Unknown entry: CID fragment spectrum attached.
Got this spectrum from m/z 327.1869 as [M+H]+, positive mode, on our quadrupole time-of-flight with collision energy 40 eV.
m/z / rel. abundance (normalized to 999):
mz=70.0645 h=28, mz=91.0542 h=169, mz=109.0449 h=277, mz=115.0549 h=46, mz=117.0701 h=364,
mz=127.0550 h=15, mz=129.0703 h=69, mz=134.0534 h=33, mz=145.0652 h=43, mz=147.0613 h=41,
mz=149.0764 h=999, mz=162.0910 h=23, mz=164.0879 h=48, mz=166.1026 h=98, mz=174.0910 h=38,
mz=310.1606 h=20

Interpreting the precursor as [M+H]+ gives M = 327.1869 - 1.0073, i.e. 326.1796 Da.
Accurate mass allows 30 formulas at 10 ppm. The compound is C20H23FN2O (+0.6 ppm, 10 rings plus double bonds).
Top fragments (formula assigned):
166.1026 C10H13FN+, loss of C10H11NO
164.0879 C10H11FN+, loss of C10H13NO
149.0764 C10H10F+, loss of C10H14N2O
129.0703 C10H9+, loss of C10H15FN2O
117.0701 C9H9+, loss of C11H15FN2O
109.0449 C7H6F+, loss of C13H18N2O; fluorobenzyl
91.0542 C7H7+, loss of C13H17FN2O; benzyl/tropylium
Parts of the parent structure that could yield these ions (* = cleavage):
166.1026 *N1CCCC1c1ccc(F)cc1
164.0879 *N1CCCC1c1ccc(F)cc1
149.0764 *CCCC(*)c1ccc(F)cc1
117.0701 *CCC(*)c1ccccc1
Result: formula C20H23FN2O, SMILES NC(CCC(=O)N1CCCC1c1ccc(F)cc1)c1ccccc1
